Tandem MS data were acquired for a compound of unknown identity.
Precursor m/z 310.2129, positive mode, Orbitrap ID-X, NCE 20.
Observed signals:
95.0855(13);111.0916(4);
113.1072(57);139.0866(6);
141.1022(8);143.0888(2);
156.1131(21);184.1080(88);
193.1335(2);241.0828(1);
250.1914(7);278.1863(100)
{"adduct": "[M+H]+", "precursor_ion": "C16H28N3O3+", "fragments": "278.1863 C15H24N3O2+, 184.1080 C8H14N3O2+, 156.1131 C7H14N3O+, 113.1072 C6H13N2+, 95.0855 C7H11+", "neutral_losses": "CH4O (methanol) to 278.1863", "formula": "C16H27N3O3", "rdbe": "5", "smiles": "COC1(CNC(=O)N2CCN(C3CC3)C(=O)C2)CCCCC1"}
